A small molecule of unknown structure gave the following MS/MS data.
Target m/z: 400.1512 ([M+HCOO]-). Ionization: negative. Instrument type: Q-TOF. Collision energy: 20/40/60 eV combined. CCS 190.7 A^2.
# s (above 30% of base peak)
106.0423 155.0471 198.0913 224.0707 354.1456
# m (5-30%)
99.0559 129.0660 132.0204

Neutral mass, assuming [M+HCOO]-: 400.1512 - 44.9982 = 355.1530 Da.
Accurate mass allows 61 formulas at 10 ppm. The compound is C19H21N3O4 (-0.6 ppm, 11 rings plus double bonds).
Assign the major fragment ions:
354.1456 C19H20N3O4-, loss of formic acid from the adduct (CH2O2)
224.0707 C14H10NO2-, loss of C6H12N2O4
198.0913 C13H12NO-, loss of C7H10N2O5
155.0471 C6H7N2O3-, loss of C14H15NO3
129.0660 C5H9N2O2-, loss of C15H13NO4
99.0559 C4H7N2O-, loss of C16H15NO5
Fragment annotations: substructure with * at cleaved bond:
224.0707 *C(=O)Cc1cccc(OCc2cccnc2)c1
198.0913 *Cc1cccc(OCc2cccnc2)c1
155.0471 *C(=O)N1CCOCC1C(N)=O
129.0660 *N1CCOCC1C(N)=O
The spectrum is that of 4-(2-{3-[(pyridin-3-yl)methoxy]phenyl}acetyl)morpholine-3-carboxamide, C19H21N3O4, SMILES NC(=O)C1COCCN1C(=O)Cc1cccc(OCc2cccnc2)c1.
